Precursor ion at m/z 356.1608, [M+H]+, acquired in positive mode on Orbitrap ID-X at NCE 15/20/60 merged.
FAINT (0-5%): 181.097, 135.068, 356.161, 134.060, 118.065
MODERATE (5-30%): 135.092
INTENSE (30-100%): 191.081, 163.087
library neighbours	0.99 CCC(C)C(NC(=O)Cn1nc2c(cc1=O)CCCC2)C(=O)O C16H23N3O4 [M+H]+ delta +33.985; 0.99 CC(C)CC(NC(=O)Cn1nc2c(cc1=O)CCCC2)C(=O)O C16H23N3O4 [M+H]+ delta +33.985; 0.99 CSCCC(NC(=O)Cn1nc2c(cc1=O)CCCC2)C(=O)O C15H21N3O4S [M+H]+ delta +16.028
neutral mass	355.1532
candidate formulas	C19H21N3O4 (+0.9 ppm), C13H27Cl2N5O2 (-1.8 ppm), C16H22FN3O5 (-2.3 ppm), C22H20F3N (-3.5 ppm), C14H30ClN3OS2 (+4.6 ppm); 27 CHNOPSFCl formulas within 5 ppm
formula	C19H21N3O4
groups	carboxylic acid, amide, benzene ring
smiles	O=C(Cn1nc2c(cc1=O)CCCC2)NC(Cc1ccccc1)C(=O)O
